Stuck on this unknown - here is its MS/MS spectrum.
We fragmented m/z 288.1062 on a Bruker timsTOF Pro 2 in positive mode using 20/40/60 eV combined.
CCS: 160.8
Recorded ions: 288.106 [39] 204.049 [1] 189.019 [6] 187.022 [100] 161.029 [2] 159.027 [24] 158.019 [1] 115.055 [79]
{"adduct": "[M+H]+", "neutral_mass": "287.0980", "precursor_ion": "C16H18NO2S+", "fragments": "187.022 C11H7OS+, 159.027 C10H7S+", "formula": "C16H17NO2S", "rdbe": "9", "groups": "amide, benzene ring, thiophene", "smiles": "CC1OCCC1NC(=O)c1cscc1-c1ccccc1"}
